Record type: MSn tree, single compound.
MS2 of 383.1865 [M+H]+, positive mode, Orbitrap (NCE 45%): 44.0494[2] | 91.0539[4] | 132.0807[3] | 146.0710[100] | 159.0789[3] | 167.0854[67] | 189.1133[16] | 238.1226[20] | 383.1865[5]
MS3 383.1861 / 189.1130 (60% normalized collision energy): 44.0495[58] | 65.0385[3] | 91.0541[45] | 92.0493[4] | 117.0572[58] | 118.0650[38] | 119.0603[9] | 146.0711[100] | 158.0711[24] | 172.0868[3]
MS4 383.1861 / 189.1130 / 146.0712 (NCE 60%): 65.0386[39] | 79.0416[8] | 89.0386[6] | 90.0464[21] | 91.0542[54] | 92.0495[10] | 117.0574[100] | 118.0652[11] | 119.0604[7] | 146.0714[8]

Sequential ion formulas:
C24H23N4O+, minus C14H10O gives C10H13N4+, minus C2H5N gives C8H8N3+
1. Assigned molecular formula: C24H22N4O
2. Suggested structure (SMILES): c1ccc(C(C(=O)NCCn2cc(-c3cccnc3)cn2)c2ccccc2)cc1
